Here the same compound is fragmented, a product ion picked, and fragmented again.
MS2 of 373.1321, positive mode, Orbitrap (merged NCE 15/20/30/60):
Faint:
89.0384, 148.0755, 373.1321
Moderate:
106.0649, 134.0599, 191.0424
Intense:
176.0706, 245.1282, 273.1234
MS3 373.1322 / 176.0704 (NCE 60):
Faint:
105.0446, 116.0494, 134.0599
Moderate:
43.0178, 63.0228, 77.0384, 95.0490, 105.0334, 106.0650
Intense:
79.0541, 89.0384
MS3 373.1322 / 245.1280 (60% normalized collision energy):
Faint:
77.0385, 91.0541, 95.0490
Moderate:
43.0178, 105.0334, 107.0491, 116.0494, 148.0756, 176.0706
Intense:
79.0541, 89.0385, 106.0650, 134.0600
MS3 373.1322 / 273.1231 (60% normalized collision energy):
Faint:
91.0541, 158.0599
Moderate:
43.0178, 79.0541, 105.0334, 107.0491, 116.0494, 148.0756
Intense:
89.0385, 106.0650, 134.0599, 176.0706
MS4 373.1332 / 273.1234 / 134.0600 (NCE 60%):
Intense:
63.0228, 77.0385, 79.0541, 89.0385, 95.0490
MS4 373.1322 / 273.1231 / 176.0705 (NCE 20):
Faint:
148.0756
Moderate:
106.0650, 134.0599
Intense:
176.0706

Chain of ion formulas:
C18H21N4O3S+, minus C8H11N3OS gives C10H10NO2+
C18H21N4O3S+, minus C4H4N2OS gives C14H17N2O2+
C18H21N4O3S+, minus C3H4N2S gives C15H17N2O3+, minus C7H9NO2 gives C8H8NO+
C18H21N4O3S+, minus C3H4N2S gives C15H17N2O3+, minus C5H7NO gives C10H10NO2+
- The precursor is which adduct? [M+H]+
- Assigned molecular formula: C18H20N4O3S
- SMILES: CC(=O)NCc1ccc(C(=O)N2CCCC2C(=O)Nc2nccs2)cc1
